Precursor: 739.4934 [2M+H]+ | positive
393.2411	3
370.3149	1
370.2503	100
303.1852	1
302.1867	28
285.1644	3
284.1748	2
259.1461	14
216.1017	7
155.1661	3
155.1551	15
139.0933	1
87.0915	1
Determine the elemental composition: C22H31N3O2
Proposed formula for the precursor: C44H63N6O4+
Q: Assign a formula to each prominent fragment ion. 370.2503 C22H32N3O2+, 302.1867 C17H24N3O2+, 216.1017 C13H14NO2+, 155.1551 C9H19N2+
functional_groups: amide, lactam, tertiary amine, benzene ring, piperazine
SMILES: Cc1cc(C)cc(N2CCC(C(=O)N3CCN(C4CCCC4)CC3)C2=O)c1
MS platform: Bruker timsTOF Pro 2
Energy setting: 60 eV
Collision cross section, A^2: 274.9
